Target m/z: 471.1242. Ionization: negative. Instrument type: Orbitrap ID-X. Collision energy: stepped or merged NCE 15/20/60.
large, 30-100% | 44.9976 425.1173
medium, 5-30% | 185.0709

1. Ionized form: [M+HCOO]-
2. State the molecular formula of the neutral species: C22H20ClFN4O2
3. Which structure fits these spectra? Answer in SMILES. C(C(=O)N1CCN(c2ccc(F)c(Cl)c2)CC1)n1cnc(-c2ccccc2)cc1=O
